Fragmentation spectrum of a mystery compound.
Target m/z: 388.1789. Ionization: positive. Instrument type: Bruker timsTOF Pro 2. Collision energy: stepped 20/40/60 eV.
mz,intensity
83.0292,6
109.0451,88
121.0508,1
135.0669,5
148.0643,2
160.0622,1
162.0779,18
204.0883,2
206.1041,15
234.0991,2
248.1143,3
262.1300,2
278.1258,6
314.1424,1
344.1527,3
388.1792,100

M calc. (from [M+H]+): 388.1789 - 1.0073 = 387.1716 Da
formula_candidates=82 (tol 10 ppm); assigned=C19H22FN5O3; error=+2.5 ppm; rdbe=11
What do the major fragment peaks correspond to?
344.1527 C17H19FN5O2+, loss of C2H4O
278.1258 C12H16N5O3+, loss of C7H7F
206.1041 C9H12N5O+, loss of C10H11FO2
162.0779 C7H8N5+, loss of C12H15FO3
135.0669 C6H7N4+, loss of C13H16FNO3
109.0451 C7H6F+, loss of C12H17N5O3; fluorobenzyl
Output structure OC(COCc1ccccc1F)Cn1cnc2c(N3CCOCC3)ncnc21, formula C19H22FN5O3.
